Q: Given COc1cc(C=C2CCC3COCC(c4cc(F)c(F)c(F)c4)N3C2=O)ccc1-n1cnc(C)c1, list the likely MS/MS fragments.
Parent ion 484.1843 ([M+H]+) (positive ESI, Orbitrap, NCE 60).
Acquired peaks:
    83.0601; 35 [C4H7N2+]
    159.0916; 31 [C10H11N2+]
    188.0944; 45 [C11H12N2O+]
    213.1026; 56 [C13H13N2O+]
    225.1027; 100 [C14H13N2O+]
    226.1105; 81 [C14H14N2O+]
    227.1183; 58 [C14H15N2O+]
    254.1298; 47
